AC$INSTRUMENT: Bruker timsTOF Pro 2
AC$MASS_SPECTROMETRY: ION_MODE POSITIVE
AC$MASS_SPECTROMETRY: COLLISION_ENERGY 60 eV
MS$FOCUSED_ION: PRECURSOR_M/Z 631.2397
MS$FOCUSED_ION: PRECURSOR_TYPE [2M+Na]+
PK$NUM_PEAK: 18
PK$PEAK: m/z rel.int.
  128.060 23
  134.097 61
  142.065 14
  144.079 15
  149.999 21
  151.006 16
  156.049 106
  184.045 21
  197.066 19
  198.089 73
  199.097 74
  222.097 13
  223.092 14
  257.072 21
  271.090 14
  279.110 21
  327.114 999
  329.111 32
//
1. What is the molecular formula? C16H20N2O2S
2. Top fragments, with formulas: 327.114 C16H20N2NaO2S+, 198.089 C11H13NNaO+, 156.049 C7H10NOS+, 134.097 C9H12N+
3. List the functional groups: amide, thioether, benzene ring
4. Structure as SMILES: CCN(C(=O)C(C)SCc1cc(C)on1)c1ccccc1
